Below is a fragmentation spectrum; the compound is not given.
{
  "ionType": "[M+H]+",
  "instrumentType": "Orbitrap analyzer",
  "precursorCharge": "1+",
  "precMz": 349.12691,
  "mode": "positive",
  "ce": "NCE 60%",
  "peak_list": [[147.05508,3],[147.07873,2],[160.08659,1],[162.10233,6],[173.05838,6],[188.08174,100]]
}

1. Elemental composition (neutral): C17H15F3N4O
2. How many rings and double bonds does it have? 11
3. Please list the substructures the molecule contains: urea; benzene ring; imidazole; trifluoromethyl
4. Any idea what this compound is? N-(1,2-dimethyl-1H-benzimidazol-5-yl)-N'-[3-(trifluoromethyl)phenyl]urea
5. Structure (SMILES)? Cc1nc2cc(NC(=O)Nc3cccc(C(F)(F)F)c3)ccc2n1C
